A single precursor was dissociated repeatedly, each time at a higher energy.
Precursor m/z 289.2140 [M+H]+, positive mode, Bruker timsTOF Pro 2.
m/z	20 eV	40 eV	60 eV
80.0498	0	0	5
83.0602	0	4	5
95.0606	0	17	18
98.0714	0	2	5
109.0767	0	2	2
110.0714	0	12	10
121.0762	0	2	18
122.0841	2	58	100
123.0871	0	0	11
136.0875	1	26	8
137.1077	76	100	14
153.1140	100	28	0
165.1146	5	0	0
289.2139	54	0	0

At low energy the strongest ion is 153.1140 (C7H13N4+), but at high energy 122.0841 (C7H10N2+) outgrows it.
{"formula": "C15H24N6", "smiles": "Cc1nc2n(n1)CC(NCc1c[nH]nc1C(C)(C)C)CC2", "name": "N-[(3-tert-butyl-1H-pyrazol-4-yl)methyl]-2-methyl-5H,6H,7H,8H-[1,2,4]triazolo[1,5-a]pyridin-6-amine"}
